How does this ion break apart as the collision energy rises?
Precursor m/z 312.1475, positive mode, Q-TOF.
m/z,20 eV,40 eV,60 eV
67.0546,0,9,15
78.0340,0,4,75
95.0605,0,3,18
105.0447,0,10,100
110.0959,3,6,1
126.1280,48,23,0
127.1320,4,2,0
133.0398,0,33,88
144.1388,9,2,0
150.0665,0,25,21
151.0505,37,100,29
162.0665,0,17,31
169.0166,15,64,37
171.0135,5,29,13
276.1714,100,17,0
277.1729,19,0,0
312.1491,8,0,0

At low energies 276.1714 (C15H22N3O2+) dominates the spectrum; 105.0447 (C6H5N2+) does so at high energies.
Adduct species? [M+H]+. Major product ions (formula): 276.1714 C15H22N3O2+, 169.0166 C7H6ClN2O+, 162.0665 C8H8N3O+, 150.0665 C7H8N3O+, 133.0398 C7H5N2O+, 126.1280 C8H16N+, 105.0447 C6H5N2+, 95.0605 C5H7N2+. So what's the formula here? C15H22ClN3O2. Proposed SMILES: Cc1c(Cl)cncc1NC(=O)N1CCCC(CCO)CC1.
